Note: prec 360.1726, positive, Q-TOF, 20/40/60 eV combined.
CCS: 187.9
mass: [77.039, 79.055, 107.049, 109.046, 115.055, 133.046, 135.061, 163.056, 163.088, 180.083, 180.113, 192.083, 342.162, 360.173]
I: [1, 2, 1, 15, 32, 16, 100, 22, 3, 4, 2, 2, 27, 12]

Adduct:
[M+H]+
What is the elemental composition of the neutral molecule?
C19H22FN3O3
Assign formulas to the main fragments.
342.162 C19H21FN3O2+, 180.083 C10H11FNO+, 163.056 C10H8FO+, 135.061 C9H8F+, 133.046 C9H6F+, 109.046 C7H6F+
Peaks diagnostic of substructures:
109.046 = fluorobenzyl
Which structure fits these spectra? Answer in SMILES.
Cc1noc(C2CC(O)C(CNC(=O)C3(c4ccccc4F)CC3)C2)n1
